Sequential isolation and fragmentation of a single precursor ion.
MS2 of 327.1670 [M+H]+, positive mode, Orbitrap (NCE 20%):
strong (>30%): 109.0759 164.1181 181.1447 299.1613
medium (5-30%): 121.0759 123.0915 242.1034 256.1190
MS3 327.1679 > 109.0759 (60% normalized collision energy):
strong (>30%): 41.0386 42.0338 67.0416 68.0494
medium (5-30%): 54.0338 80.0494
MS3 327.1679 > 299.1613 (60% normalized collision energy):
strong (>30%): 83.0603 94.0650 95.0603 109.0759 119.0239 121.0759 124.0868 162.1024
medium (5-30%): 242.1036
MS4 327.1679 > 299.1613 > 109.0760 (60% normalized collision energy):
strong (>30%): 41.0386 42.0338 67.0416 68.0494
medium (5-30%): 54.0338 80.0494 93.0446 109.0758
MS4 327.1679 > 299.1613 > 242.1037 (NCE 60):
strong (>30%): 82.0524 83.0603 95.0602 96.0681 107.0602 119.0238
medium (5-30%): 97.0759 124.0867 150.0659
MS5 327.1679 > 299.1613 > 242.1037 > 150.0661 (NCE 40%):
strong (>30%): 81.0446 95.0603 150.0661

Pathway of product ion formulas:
C15H19N8O+ -(C9H10N6O)-> C6H9N2+
C15H19N8O+ -(N2)-> C15H19N6O+ -(C9H10N4O)-> C6H9N2+
C15H19N8O+ -(N2)-> C15H19N6O+ -(C3H7N)-> C12H12N5O+ -(C5H4N2)-> C7H8N3O+
{"formula": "C15H18N8O", "smiles": "CN1CC(NC(=O)c2ccn3nnnc3c2)C(c2cncn2C)C1"}
